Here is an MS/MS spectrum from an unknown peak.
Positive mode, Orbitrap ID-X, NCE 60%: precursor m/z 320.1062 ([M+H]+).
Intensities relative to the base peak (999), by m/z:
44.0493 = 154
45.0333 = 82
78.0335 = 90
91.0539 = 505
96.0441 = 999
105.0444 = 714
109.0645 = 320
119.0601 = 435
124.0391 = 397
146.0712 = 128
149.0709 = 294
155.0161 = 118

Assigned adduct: [M+H]+. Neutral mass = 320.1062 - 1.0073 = 319.0989 Da.
Elemental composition C15H17N3O3S (-0.4 ppm, RDBE 9), picked from 30 formulas within 5 ppm.
Identify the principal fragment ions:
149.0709 C8H9N2O+, loss of C7H9NO2S
119.0601 C7H7N2+, loss of C8H11NO3S
105.0444 C6H5N2+, loss of C9H13NO3S
91.0539 C7H7+, loss of C8H11N3O3S
44.0493 C2H6N+, loss of C13H12N2O3S
Candidate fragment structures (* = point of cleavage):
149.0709 *CCNC(=O)c1ccccn1
91.0539 *c1ccc(C)cc1
The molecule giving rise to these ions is Cc1ccc(S(=O)(=O)NCCNC(=O)c2ccccn2)cc1 (C15H17N3O3S).
